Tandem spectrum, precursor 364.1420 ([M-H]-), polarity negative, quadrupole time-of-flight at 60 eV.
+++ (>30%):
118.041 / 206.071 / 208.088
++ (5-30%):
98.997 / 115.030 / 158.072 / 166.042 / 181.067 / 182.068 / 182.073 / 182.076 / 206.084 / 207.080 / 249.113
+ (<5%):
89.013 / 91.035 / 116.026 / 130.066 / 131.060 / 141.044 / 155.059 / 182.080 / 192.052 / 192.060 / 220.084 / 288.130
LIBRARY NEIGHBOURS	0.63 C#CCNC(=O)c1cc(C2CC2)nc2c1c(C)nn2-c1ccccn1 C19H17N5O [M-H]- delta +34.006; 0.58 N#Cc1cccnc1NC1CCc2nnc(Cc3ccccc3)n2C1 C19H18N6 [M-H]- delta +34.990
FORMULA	C19H19N5O3
FRAGMENTS	206.071 C13H8N3-, 182.073 C11H8N3-, 98.997 C3HNO3-
SMILES	COC(=O)CNC(=O)c1cc(C2CC2)nc2c1c(C)nn2-c1ccccn1
NAME	methyl 2-{[6-cyclopropyl-3-methyl-1-(pyridin-2-yl)-1H-pyrazolo[3,4-b]pyridin-4-yl]formamido}acetate
